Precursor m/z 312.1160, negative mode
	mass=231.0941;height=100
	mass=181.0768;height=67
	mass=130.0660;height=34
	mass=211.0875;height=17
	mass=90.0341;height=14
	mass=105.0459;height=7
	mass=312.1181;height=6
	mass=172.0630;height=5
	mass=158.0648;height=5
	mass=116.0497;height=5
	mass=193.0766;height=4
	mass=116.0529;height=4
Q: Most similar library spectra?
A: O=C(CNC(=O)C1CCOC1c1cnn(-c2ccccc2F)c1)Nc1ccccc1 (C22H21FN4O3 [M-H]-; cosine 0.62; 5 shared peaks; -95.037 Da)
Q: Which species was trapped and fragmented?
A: [M-H]-
Q: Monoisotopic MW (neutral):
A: 313.1227
Q: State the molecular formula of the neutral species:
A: C17H16FN3O2
Q: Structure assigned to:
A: (2S,3S)-2-[1-(2-fluorophenyl)-1H-pyrazol-4-yl]-N-(prop-2-yn-1-yl)oxolane-3-carboxamide
Q: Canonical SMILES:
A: C(C#C)NC(=O)C1CCOC1c1cnn(-c2ccccc2F)c1
Q: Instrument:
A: Bruker timsTOF Pro 2
Q: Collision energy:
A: stepped 20/40/60 eV
Q: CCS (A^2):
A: 176.1
